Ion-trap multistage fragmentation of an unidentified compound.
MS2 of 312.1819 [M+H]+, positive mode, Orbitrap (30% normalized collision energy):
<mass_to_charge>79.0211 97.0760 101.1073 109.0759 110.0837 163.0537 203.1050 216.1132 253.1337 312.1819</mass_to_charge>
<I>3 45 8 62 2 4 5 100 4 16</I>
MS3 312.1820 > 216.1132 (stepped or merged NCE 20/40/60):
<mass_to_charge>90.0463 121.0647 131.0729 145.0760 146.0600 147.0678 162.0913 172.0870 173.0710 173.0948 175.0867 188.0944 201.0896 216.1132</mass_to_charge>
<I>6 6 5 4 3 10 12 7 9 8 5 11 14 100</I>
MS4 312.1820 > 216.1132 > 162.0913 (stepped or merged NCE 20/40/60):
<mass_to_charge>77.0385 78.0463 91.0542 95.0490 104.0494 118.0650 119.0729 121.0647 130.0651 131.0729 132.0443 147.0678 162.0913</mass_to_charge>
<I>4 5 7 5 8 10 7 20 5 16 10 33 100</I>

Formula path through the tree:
C17H22N5O+ -(C5H8N2)-> C12H14N3O+ -(C2H2N2)-> C10H12NO+
formula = C17H21N5O
smiles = CCn1ccnc1CNc1ncc(-c2ccc(OC)cc2)n1C
